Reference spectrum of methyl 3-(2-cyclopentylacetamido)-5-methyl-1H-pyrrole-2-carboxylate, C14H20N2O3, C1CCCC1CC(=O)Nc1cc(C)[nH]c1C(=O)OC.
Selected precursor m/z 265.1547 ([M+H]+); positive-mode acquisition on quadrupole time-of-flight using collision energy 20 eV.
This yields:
# S (30-100%)
123.0558 [C6H7N2O+]	155.0821 [C7H11N2O2+]
# M (5-30%)
83.0856 [C6H11+]	111.0809 [C7H11O+]	233.1292 [C13H17N2O2+]	247.1449 [C14H19N2O2+]
